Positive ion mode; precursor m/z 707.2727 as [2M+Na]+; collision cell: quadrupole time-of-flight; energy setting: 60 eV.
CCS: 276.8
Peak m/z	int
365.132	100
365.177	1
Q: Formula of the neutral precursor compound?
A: C16H23FN2O3S
